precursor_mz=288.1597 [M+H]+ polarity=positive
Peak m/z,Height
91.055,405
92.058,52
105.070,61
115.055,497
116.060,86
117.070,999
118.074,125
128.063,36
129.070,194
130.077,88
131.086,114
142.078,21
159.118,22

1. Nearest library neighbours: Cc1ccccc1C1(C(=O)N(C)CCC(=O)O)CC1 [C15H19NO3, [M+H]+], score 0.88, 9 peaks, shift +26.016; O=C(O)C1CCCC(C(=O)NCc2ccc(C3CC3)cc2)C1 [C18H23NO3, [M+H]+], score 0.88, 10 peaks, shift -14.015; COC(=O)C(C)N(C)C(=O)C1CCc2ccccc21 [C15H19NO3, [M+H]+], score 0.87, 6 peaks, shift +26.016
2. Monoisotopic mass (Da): 287.1521
3. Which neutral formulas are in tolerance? C17H21NO3 (+1.0 ppm), C7H19F2N7O3 (+2.4 ppm), C14H22FNO4 (-3.0 ppm), C7H22FN7O2S (-5.4 ppm), C11H23F2NO5 (-7.0 ppm); 16 CHNOPSFCl formulas within 10 ppm
4. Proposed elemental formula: C17H21NO3
5. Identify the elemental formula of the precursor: C17H22NO3+
6. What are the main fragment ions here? 117.070 C9H9+; 115.055 C9H7+; 91.055 C7H7+
7. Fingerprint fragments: 91.055 = benzyl/tropylium
8. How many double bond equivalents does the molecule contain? 8
9. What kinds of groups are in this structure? carboxylic acid; amide; benzene ring
10. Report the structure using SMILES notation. CC1(C)CCC(C(=O)NC2(C(=O)O)CC2)c2ccccc21
11. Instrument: Bruker timsTOF Pro 2
12. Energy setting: 60 eV
13. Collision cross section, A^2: 165.5
